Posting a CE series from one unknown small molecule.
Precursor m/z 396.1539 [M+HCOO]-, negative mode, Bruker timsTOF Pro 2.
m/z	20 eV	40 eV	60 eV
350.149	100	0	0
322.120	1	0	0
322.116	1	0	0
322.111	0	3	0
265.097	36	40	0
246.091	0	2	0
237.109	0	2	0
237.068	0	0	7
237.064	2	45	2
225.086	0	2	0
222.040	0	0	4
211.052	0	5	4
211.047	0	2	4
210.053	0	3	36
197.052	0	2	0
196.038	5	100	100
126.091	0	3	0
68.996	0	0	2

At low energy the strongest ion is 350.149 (C18H19F3N3O-), but at high energy 196.038 (C10H5F3N-) outgrows it.
1. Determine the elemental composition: C18H20F3N3O
2. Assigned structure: C(C)CNC(=O)C1CCCN1c1cc(C(F)(F)F)nc2ccccc12
